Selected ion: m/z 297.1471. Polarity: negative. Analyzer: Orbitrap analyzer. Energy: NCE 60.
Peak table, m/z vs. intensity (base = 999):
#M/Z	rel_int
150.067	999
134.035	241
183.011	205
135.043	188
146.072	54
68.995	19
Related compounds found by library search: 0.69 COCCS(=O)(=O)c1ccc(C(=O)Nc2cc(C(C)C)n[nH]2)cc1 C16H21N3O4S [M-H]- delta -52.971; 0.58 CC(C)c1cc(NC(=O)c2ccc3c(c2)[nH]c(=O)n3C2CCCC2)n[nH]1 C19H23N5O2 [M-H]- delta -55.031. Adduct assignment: [M-H]-. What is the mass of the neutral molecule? 298.1542. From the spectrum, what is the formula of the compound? C15H18N6O. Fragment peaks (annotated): 150.067 C7H8N3O-; 146.072 C8H8N3-; 134.035 C6H4N3O-. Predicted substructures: amide; pyridine; pyrazole. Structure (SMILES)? Cc1nn(C)c2ncc(C(=O)Nc3cc(C(C)C)[nH]n3)cc12.
